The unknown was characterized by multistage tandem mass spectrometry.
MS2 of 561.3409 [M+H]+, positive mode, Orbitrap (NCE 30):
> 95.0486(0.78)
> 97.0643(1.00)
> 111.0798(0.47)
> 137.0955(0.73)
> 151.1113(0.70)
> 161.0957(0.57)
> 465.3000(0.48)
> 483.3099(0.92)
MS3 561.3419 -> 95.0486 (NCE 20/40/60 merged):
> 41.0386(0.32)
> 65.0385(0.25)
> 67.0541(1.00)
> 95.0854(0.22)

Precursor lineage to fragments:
C32H49O8+ -(C26H42O7)-> C6H7O+
Formula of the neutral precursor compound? C32H48O8
Likely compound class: Steroids and steroid derivatives
Structural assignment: CC(O)(C(=O)C=CC(C)(C)OC(C)=O)C1C(O)CC2(C)C3CC=C4C(CC(O)C(O)C4(C)C)C3(C)C(=O)CC12C
Name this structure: CUCURBITACIN Q1
source_family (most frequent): Elaeocarpaceae
